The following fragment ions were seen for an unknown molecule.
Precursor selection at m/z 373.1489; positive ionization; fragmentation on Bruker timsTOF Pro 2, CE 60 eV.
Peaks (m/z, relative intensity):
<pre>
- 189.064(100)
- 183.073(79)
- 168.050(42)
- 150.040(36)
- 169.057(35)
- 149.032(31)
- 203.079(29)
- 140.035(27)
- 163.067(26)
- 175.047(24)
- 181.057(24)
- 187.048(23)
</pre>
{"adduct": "[M+H]+", "formula": "C16H19F3N4O3", "smiles": "COCc1cc(C(=O)N(C)CC2CCc3nc(C(F)(F)F)cn3C2)no1"}
